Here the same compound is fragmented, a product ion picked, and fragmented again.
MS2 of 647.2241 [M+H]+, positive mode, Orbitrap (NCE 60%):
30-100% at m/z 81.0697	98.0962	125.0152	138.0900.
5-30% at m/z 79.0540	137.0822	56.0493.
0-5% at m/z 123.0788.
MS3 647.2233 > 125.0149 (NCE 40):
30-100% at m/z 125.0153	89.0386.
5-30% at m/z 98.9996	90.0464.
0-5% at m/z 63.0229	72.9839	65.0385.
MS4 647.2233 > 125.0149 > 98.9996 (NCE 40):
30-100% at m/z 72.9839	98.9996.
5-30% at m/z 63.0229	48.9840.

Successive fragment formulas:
C30H40ClN6O4S2+ -(C23H34N6O4S2)-> C7H6Cl+ -(C2H2)-> C5H4Cl+
Q: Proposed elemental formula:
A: C30H39ClN6O4S2
Q: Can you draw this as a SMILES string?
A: CNc1nccc(CN(C2CCC(N)CC2)S(=O)(=O)c2ccc(S(=O)(=O)N(Cc3ccc(Cl)cc3)C3CCCC3)cc2)n1
Q: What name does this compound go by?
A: Deltasonamide 2
